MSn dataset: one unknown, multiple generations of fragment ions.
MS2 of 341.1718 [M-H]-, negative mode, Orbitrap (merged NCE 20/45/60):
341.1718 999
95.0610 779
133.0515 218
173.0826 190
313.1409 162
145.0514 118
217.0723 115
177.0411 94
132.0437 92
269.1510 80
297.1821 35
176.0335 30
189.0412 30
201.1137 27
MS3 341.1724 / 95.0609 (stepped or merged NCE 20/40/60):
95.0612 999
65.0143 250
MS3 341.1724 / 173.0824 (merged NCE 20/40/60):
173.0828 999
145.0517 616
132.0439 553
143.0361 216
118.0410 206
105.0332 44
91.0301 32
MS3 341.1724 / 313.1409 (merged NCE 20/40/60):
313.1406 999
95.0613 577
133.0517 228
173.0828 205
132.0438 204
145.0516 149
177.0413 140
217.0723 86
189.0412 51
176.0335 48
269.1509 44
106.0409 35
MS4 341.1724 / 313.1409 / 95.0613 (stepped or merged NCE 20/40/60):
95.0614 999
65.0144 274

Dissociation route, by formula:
C17H21N6O2-, minus C12H14N4O2 gives C5H7N2-
C17H21N6O2-, minus C8H12N2O2 gives C9H9N4-
C17H21N6O2-, minus C2H4 gives C15H17N6O2-, minus C10H10N4O2 gives C5H7N2-
FORMULA: C17H22N6O2
SMILES: CCn1c(NCCCn2nc(C)cc2C)nc2cc(C(=O)O)cnc21
